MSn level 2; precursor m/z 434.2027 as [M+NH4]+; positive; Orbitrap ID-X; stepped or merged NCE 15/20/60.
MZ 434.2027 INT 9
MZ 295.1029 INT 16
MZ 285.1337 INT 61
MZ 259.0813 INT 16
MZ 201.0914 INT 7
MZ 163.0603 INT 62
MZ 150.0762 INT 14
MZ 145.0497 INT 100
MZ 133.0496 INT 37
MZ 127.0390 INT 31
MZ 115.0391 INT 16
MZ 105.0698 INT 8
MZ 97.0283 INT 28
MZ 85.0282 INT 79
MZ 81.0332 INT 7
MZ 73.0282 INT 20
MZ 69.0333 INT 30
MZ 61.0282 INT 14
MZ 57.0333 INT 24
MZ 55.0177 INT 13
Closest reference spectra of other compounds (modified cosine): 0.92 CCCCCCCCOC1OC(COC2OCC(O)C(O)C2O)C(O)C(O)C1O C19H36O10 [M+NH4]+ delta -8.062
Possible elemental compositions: C19H19F3N8 (+1.0 ppm), C19H28O10 (+1.5 ppm), C19H30FN2O3PS (-2.4 ppm), C14H29ClN4O8 (+3.6 ppm); 72 CHNOPSFCl formulas within 5 ppm
Elemental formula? C19H28O10
npclassifier: Shikimates and Phenylpropanoids; Phenylethanoids (C6-C2)
Annotation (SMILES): c1cccc(CCOC2OC(COC3OCC(O)C(O)C3O)C(O)C(O)C2O)c1
Name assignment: 2-Phenylethyl beta-primeveroside
Found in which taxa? Rhodiola sacra, Rhodiola chrysanthemifolia, Helichrysum arenarium, Camellia sinensis and 6 more
